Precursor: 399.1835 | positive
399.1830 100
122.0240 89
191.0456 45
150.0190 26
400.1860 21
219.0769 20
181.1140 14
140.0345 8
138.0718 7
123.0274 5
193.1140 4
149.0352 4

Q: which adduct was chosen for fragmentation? [M+H]+
Composition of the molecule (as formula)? C21H23FN4O3
MS2 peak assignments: 191.0456 C9H7N2O3+, 150.0190 C7H4NO3+, 122.0240 C6H4NO2+
Name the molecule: 6-[(1-{[4-(4-fluorophenyl)piperazin-1-yl]methyl}cyclopropyl)carbamoyl]pyridine-3-carboxylic acid
Predicted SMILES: O=C(O)c1ccc(C(=O)NC2(CN3CCN(c4ccc(F)cc4)CC3)CC2)nc1
Instrument: Bruker timsTOF Pro 2
Collision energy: 20/40/60 eV combined
CCS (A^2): 203.3
